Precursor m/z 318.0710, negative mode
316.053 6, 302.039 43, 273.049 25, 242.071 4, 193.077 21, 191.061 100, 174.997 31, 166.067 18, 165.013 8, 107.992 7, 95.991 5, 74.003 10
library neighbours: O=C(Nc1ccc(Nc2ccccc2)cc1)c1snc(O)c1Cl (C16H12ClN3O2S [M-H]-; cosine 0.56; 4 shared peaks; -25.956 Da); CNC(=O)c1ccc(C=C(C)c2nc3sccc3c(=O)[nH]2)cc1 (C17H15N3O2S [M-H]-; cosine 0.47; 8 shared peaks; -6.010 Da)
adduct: [M-H]-
candidate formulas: C18H13N3OS (+1.1 ppm), C13H19FNO3PS (-7.7 ppm), C10H20ClF2N3S2 (+8.6 ppm), C12H13ClF3N5 (-9.0 ppm); 66 CHNOPSFCl formulas within 10 ppm
formula: C18H13N3OS
groups: benzene ring, pyridine, thiophene, pyrimidine
smiles: c1(=O)[nH]c(C(C)=Cc2ccc3cnccc3c2)nc2sccc12
instrument: Bruker timsTOF Pro 2
collision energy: 60 eV
ccs: 182.5
